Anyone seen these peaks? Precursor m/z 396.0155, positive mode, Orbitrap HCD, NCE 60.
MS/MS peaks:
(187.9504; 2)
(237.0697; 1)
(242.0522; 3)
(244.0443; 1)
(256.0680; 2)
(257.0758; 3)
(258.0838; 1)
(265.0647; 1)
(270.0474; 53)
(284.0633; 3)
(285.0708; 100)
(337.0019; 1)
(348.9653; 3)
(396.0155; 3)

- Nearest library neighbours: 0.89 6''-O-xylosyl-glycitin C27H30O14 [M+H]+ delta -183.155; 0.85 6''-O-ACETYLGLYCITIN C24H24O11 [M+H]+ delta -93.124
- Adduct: [M+H]+
- Suggest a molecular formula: C16H12BrF2N3O2
- Fragment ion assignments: 285.0708 C15H9F2N3O+; 284.0633 C15H8F2N3O+; 270.0474 C14H6F2N3O+
- Ring/double-bond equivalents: 11
- Structural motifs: ester; methoxy; aniline nitrogen; benzene ring; imidazole; aryl fluoride; aryl bromide
- Resolved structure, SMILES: COC(=O)c1cc2c(ncn2C)c(F)c1Nc1ccc(Br)cc1F
